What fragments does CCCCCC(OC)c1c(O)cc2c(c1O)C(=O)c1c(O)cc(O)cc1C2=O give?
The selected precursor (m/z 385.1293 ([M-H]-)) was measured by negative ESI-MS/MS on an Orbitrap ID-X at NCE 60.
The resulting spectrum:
small [<5%] | 251.034 [C15H7O4-]
medium [5-30%] | 256.036 [C14H8O5-], 283.023 [C15H7O6-], 309.039 [C17H9O6-], 353.101 [C20H17O6-]
large [>30%] | 295.023 [C16H7O6-]
